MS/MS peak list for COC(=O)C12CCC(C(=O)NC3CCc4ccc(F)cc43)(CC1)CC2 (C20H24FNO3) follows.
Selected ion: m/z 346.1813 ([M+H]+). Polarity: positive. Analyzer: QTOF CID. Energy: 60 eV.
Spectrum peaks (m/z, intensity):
77.0391 6 C6H5+
79.0545 33 C6H7+
91.0545 18 C7H7+
93.0699 9 C7H9+
105.0705 7
107.0859 63 C8H11+
109.0453 33 C7H6F+
115.0547 66 C9H7+
125.0600 2 C7H9O2+
133.0453 32 C9H6F+
135.0610 100 C9H8F+
212.1292 15 C11H18NO3+
Collision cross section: 187.7
